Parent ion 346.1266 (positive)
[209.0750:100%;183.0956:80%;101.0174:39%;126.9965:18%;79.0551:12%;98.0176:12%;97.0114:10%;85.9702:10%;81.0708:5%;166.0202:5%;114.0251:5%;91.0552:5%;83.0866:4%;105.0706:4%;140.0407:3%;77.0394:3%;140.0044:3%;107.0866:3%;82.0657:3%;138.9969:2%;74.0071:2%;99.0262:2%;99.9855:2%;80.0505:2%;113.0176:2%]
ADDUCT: [M+H]+
CANDIDATE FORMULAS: C12H28NO4PS2 (-1.2 ppm), C13H28ClNO3S2 (-1.7 ppm), C17H14F3N5 (-2.3 ppm), C14H23N3O3S2 (+3.6 ppm); 67 CHNOPSFCl formulas within 10 ppm
FORMULA: C14H23N3O3S2
RDBE: 5
SMILES: O=S(=O)(CC)CCNC(=O)Nc1ncc(C2CCCCC2)s1
INSTRUMENT: Bruker timsTOF Pro 2
COLLISION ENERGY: 60 eV
CCS: 183.5
